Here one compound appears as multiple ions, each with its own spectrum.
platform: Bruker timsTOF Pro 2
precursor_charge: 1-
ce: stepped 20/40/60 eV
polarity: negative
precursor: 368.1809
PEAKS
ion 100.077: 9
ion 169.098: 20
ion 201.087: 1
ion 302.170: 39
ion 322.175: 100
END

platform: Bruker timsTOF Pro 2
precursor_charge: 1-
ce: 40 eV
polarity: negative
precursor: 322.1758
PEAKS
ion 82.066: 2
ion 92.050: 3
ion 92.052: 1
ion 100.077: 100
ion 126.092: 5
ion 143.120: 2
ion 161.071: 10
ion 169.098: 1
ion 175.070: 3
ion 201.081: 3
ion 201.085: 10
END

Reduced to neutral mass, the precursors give 323.1827 from 368.1809 as [M+HCOO]-; 323.1831 from 322.1758 as [M-H]-.
FORMULA: C14H24F3N3O2
FRAGMENTS: from the [M+HCOO]- precursor, 322.175 C14H23F3N3O2-, 169.098 C8H13N2O2-, 100.077 C5H10NO-
SMILES: C(C)(C)NC(=O)CC(C)NC(=O)N1CCCC(C(F)(F)F)C1
